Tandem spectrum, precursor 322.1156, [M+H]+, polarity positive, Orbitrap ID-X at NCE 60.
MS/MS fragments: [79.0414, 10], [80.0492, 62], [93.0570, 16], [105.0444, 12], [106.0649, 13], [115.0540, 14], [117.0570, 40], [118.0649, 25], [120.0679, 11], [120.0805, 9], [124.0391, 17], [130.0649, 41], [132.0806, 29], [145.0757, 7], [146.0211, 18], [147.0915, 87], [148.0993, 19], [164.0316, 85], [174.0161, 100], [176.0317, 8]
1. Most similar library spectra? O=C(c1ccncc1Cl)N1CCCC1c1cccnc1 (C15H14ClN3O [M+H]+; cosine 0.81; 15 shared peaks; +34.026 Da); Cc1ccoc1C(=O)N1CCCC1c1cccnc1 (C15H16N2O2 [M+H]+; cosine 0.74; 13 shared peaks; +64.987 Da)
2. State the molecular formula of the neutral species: C16H14F3N3O
3. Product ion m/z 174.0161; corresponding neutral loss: C9H12N2
4. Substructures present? amide, pyridine, pyrrolidine, trifluoromethyl
5. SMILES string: O=C(c1ccc(C(F)(F)F)nc1)N1CCCC1c1cccnc1
